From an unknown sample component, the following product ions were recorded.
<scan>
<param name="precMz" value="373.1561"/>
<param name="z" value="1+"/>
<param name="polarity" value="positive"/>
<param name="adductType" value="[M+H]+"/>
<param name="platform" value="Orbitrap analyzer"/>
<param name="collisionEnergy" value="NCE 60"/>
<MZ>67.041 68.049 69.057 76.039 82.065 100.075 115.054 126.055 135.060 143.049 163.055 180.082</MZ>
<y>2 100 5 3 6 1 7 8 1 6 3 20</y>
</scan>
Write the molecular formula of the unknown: C20H21FN2O4. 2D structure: COC(=O)C1CC(Oc2ccccc2F)CN1C(=O)Nc1cccc(C)c1.
